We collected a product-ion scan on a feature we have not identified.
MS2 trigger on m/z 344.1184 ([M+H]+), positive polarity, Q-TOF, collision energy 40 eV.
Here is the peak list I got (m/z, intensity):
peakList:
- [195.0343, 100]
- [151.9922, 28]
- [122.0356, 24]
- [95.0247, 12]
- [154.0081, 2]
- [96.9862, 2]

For [M+H]+ the neutral molecule weighs 344.1184 - 1.0073 = 343.1111.
Mass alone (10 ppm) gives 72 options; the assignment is C16H17N5O2S, error +2.4 ppm, RDBE 11.
How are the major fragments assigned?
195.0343 C7H7N4OS+, loss of C9H11NO
151.9922 C5H2N3OS+, loss of C11H16N2O
The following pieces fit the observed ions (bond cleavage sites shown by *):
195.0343 *CN(C)c1nnc(-c2ccon2)s1
151.9922 *c1nnc(-c2ccon2)s1
Best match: CCc1ccccc1NC(=O)CN(C)c1nnc(-c2ccon2)s1 [C16H17N5O2S]
